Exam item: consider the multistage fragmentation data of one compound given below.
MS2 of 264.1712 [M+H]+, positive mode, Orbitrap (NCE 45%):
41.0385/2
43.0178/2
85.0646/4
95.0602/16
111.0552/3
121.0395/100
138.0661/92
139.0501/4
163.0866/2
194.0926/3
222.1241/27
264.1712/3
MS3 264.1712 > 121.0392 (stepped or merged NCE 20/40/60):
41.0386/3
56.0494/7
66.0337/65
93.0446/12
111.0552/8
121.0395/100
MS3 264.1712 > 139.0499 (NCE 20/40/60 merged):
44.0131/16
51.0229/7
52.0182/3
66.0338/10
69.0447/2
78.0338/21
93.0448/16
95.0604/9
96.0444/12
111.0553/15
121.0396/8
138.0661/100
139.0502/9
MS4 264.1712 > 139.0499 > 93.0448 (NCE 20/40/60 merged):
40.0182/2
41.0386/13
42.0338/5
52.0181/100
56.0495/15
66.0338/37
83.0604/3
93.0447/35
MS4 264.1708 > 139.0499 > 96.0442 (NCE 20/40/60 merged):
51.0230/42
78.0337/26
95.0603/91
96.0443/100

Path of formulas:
C14H22N3O2+ -(C8H17NO)-> C6H5N2O+
Q: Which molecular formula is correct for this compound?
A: C14H21N3O2
Q: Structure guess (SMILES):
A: CC(C)Nc1ccc(C(=O)NC2(C)CCOC2)cn1
